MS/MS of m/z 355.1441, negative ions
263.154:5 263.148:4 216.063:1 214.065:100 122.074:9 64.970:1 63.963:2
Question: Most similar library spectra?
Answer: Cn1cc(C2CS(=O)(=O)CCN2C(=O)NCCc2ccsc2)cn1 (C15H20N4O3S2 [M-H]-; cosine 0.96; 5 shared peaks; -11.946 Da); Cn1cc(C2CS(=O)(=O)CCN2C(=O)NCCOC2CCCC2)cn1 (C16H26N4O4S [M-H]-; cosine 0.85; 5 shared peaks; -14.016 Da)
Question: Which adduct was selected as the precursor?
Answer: [M-H]-
Question: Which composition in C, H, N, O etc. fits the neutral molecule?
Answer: C15H24N4O4S
Question: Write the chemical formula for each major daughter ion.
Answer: 214.065 C8H12N3O2S-; 122.074 C6H8N3-
Question: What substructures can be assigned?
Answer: sulfone, methoxy, urea, pyrazole
Question: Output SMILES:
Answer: COC1(CNC(=O)N2CCS(=O)(=O)CC2c2cnn(C)c2)CCC1
Question: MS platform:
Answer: Bruker timsTOF Pro 2
Question: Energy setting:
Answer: 20 eV
Question: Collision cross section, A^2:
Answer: 180.6
